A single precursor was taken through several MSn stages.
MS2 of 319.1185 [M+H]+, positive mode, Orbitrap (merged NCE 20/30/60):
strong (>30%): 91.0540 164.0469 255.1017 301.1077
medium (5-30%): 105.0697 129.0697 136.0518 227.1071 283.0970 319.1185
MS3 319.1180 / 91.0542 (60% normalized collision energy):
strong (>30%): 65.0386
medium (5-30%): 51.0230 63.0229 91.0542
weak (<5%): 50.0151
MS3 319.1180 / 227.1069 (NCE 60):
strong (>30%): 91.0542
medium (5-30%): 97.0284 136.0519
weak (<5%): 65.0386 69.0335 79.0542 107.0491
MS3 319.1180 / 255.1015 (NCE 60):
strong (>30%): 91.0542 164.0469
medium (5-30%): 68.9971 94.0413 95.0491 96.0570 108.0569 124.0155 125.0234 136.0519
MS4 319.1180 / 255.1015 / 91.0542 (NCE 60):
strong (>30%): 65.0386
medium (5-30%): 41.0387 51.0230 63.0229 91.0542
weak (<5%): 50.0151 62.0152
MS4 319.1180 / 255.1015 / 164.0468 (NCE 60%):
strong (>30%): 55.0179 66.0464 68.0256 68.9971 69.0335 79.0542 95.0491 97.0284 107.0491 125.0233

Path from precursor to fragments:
C17H19O6+, minus C10H12O6 gives C7H7+
C17H19O6+, minus C2H4O4 gives C15H15O2+
C17H19O6+, minus CH4O3 gives C16H15O3+, minus C9H8O3 gives C7H7+
C17H19O6+, minus CH4O3 gives C16H15O3+, minus C7H7 gives C9H8O3+
Molecular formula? C17H18O6. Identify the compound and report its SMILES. O=c1cc(CCc2ccccc2)oc2c1C(O)C(O)C(O)C2O. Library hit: Agarotetrol. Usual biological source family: Thymelaeaceae.
